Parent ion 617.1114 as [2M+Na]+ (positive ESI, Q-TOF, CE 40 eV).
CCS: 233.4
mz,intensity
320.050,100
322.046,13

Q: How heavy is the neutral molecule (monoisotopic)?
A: 297.0606
Q: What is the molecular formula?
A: C12H15N3O2S2
